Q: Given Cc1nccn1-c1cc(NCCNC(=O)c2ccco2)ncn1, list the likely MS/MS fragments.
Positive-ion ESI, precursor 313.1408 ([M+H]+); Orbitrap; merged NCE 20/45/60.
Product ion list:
strong (>30%): 313.1408 [C15H17N6O2+] 95.0123 [C5H3O2+]
medium (5-30%): 138.0546 [C7H8NO2+] 176.0930 [C8H10N5+] 83.0600 [C4H7N2+] 202.1087 [C10H12N5+]
weak (<5%): 187.0496 295.1311 [C15H15N6O+]
